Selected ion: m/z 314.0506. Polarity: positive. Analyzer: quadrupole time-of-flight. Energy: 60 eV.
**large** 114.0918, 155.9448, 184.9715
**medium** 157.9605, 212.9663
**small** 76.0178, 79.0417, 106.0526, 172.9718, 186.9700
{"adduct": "[M+H]+", "formula": "C12H16BrN3O2", "smiles": "CC1COCCN1CC(=O)Nc1ccc(Br)cn1"}
